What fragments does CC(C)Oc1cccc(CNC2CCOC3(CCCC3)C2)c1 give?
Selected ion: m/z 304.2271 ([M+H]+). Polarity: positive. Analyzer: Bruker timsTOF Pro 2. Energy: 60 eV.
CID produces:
medium [5-30%]: m/z 79.055 [C6H7+]
tall [>30%]: m/z 77.039 [C6H5+],107.050 [C7H7O+]
Collision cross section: 183.9
